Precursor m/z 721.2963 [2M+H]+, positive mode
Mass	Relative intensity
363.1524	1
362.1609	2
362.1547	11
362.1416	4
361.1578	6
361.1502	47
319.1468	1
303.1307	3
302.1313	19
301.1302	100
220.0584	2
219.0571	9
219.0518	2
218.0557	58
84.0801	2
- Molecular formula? C17H20N4O5
- Formula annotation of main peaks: 361.1502 C17H21N4O5+, 301.1302 C15H17N4O3+, 218.0557 C10H8N3O3+
- Output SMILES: c1c(C(=O)N2CCC(OC(C)=O)CC2)cnc2c1c(=O)n(C)c(=O)n2C
- Common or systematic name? 1-{1,3-dimethyl-2,4-dioxo-1H,2H,3H,4H-pyrido[2,3-d]pyrimidine-6-carbonyl}piperidin-4-yl acetate
- MS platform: Bruker timsTOF Pro 2
- Energy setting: 40 eV
- CCS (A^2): 268.7
